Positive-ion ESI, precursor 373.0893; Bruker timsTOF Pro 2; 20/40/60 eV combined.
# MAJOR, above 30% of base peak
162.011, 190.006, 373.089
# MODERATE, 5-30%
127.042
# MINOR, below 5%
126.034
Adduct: [M+H]+
Formula: C18H17ClN4OS
Smiles: Cc1csc(N2CCN(C(=O)c3ccc(Cl)c4cccnc34)CC2)n1
